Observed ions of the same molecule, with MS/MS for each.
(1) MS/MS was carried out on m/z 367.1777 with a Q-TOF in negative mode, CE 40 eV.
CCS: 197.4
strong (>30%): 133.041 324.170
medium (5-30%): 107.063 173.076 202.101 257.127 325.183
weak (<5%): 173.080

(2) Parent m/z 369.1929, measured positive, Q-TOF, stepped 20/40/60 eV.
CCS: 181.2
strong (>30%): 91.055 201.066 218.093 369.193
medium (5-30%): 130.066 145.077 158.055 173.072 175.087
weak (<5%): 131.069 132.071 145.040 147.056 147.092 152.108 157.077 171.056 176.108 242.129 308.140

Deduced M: 368.1850 from 367.1777 as [M-H]-; 368.1856 from 369.1929 as [M+H]+.
Empirical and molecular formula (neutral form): C20H24N4O3. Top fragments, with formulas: from the [M-H]- precursor, 324.170 C19H22N3O2-; 133.041 C7H5N2O-; 107.063 C6H7N2-. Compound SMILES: NC(=O)Nc1cccc(NC(=O)CC2CN(Cc3ccccc3)CCO2)c1.
